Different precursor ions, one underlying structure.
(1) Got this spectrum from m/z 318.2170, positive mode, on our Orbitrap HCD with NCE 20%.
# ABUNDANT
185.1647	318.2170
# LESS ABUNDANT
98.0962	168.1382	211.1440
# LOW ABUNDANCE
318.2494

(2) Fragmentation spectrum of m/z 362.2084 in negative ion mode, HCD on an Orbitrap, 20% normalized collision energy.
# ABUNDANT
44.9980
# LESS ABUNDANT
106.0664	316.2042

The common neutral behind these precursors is 317.2097 from 318.2170 as [M+H]+, 317.2102 from 362.2084 as [M+HCOO]-.
formula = C18H27N3O2
fragments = from the [M+HCOO]- precursor, 316.2042 C18H26N3O2-; 106.0664 C7H8N-
smiles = Cc1cccc(NC(=O)NC2CCN(CC3CCOC3)CC2)c1
